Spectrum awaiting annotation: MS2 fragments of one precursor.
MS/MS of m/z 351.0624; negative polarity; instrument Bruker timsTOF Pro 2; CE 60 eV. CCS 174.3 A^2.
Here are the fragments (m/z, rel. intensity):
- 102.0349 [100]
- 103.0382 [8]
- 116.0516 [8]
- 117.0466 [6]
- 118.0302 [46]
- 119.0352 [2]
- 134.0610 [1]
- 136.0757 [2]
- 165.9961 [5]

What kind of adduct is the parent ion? [M-H]-. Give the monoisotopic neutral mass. 352.0693. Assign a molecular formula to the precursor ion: C16H13F2N2O3S-. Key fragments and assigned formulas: 165.9961 C7H4NO2S-, 102.0349 C7H4N-. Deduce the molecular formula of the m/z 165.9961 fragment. C7H4NO2S-. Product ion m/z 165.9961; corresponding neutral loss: C9H9F2NO. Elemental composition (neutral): C16H14F2N2O3S. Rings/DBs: 10. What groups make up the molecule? nitrile; sulfonamide; benzene ring. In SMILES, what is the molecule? O(c1cccc(C(C)NS(=O)(=O)c2ccc(C#N)cc2)c1)C(F)F. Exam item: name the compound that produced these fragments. 4-cyano-N-{1-[3-(difluoromethoxy)phenyl]ethyl}benzene-1-sulfonamide.
